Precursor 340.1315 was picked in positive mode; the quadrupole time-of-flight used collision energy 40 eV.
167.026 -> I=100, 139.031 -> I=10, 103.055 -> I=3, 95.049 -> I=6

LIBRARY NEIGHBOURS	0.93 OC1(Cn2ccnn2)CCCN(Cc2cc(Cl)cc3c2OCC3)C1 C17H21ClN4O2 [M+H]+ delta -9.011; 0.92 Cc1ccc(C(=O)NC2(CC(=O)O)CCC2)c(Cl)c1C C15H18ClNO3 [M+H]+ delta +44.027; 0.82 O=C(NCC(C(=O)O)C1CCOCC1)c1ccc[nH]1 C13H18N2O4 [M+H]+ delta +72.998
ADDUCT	[M+H]+
CANDIDATE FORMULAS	C18H17F4NO (-1.2 ppm), C17H22ClNO4 (+1.4 ppm), C13H23F2N3OS2 (-2.5 ppm), C12H19F6NO3 (-7.9 ppm); 59 CHNOPSFCl formulas within 10 ppm
FORMULA	C17H22ClNO4
FRAGMENTS	167.026 C9H8ClO+; 139.031 C8H8Cl+; 95.049 C6H7O+
SMILES	Cc1cc(Cl)c(C(=O)NCC(C(=O)O)C2CCOCC2)cc1C
